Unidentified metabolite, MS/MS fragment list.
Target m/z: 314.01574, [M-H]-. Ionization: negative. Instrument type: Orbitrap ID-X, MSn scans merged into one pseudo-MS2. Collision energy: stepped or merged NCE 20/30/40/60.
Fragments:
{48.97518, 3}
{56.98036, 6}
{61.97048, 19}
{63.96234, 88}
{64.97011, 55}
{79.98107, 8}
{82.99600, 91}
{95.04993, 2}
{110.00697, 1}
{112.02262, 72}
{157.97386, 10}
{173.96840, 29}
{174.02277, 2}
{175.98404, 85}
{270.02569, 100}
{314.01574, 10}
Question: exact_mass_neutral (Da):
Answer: 315.0235
Question: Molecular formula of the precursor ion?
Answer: C12H12NO5S2-
Question: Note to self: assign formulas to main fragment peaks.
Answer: 270.02569 C11H12NO3S2-, 175.98404 C5H6NO2S2-, 112.02262 C5H6NS-, 82.99600 C4H3S-, 63.96234 O2S-
Question: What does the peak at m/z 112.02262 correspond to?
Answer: C5H6NS-
Question: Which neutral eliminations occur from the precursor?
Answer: CO2 (carbon dioxide) to 270.02569
Question: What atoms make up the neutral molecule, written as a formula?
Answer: C12H13NO5S2
Question: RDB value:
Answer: 7
Question: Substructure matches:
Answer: carboxylic acid; sulfonamide; furan; thiophene
Question: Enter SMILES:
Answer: Cc1oc(C)c(S(=O)(=O)NCc2ccsc2)c1C(=O)O
